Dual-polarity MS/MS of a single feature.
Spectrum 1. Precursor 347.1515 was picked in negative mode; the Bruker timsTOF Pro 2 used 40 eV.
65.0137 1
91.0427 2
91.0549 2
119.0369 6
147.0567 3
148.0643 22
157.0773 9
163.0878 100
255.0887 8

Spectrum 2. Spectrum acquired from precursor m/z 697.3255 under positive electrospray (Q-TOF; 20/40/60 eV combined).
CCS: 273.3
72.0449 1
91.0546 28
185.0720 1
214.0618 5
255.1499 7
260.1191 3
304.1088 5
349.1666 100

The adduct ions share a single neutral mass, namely 348.1588 from 347.1515 as [M-H]-; 348.1591 from 697.3255 as [2M+H]+.
What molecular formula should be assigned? C20H20N4O2
Main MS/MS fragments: from the [2M+H]+ precursor, 349.1666 C20H21N4O2+; 304.1088 C18H14N3O2+; 214.0618 C11H8N3O2+; 91.0546 C7H7+
Molecular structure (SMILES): CN(C)C(=O)c1ccc(NC(=O)c2cnn(Cc3ccccc3)c2)cc1
